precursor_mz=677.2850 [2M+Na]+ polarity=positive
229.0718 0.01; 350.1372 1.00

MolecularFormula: C19H21NO4. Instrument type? Bruker timsTOF Pro 2. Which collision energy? 40 eV. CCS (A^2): 260.7.
